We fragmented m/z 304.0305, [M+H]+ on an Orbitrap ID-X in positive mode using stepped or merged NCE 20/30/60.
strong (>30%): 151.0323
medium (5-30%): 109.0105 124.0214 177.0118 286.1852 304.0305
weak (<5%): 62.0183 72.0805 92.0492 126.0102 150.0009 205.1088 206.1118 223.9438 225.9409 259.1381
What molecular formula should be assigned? C14H10ClN3OS
Inferred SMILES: O=C(Nc1nc2ccccc2s1)Nc1ccccc1Cl
